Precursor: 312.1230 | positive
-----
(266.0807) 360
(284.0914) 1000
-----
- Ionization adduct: [M+H]+
- Formulas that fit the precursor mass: C18H17NO4 (-0.1 ppm), C10H18F5NO4 (+0.4 ppm), C11H14F5N5 (-3.9 ppm), C19H13N5 (-4.4 ppm); 23 CHNOPSFCl formulas within 5 ppm
- Elemental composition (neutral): C18H17NO4
- Which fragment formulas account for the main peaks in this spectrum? 284.0914 C16H14NO4+, 266.0807 C16H12NO3+
- Structural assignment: CCOC(=O)c1cc2c(n(-c3ccccc3)c1=O)CCCC2=O
- Instrument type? Orbitrap ID-X
- Collision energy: 30% (normalized)
